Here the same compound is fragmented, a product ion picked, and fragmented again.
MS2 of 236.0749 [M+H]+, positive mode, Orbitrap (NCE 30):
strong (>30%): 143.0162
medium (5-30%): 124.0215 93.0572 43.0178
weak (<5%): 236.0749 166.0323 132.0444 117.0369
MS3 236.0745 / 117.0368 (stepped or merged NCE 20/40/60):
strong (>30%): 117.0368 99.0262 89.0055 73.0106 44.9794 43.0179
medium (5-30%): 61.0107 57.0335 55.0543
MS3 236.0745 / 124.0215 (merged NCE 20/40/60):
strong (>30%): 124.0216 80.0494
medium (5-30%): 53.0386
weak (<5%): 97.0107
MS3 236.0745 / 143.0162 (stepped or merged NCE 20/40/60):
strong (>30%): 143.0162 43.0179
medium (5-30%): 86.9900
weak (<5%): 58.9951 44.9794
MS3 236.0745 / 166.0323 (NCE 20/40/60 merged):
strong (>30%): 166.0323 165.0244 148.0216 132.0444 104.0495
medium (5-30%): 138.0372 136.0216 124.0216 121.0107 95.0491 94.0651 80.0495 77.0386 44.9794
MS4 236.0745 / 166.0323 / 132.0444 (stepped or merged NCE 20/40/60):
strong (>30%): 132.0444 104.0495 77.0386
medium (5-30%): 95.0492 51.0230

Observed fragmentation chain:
C12H14NO2S+, minus C7H5NO gives C5H9OS+
C12H14NO2S+, minus C6H8O2 gives C6H6NS+
C12H14NO2S+, minus C6H7N gives C6H7O2S+
C12H14NO2S+, minus C4H6O gives C8H8NOS+, minus H2S gives C8H6NO+
formula: C12H13NO2S
class: Anilides
name: Carboxin
smiles: CC1=C(C(=O)Nc2ccccc2)SCCO1
